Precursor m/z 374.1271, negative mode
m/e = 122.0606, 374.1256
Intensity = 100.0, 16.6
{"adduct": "[M-H]-", "candidate_formulas": "C9H19F6N5O4 (+0.7 ppm), C14H23Cl2N7O (+0.7 ppm), C19H22ClN3O3 (-1.6 ppm), C18H19F2N5S (+3.9 ppm), C13H24ClF2N3O5 (-7.7 ppm); 94 CHNOPSFCl formulas within 10 ppm", "formula": "C19H22ClN3O3", "fragments": "122.0606 C7H8NO-", "rdbe": "10", "smiles": "c1cc(Cl)ccc1N1CCOC(CNC(=O)c2onc3c2CCCC3)C1", "instrument": "Bruker timsTOF Pro 2", "collision_energy": "20/40 eV combined", "ccs": "196.7"}
